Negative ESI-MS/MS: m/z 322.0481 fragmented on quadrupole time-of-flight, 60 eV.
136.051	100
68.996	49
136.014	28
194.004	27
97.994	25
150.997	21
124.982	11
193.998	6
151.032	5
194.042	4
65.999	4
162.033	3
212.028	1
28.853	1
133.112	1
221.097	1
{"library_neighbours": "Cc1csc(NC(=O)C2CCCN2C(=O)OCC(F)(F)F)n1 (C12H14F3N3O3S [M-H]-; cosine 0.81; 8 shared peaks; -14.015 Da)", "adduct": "[M-H]-", "formula": "C11H12F3N3O3S", "smiles": "O=C(Nc1nccs1)C1CCCN1C(=O)OCC(F)(F)F"}
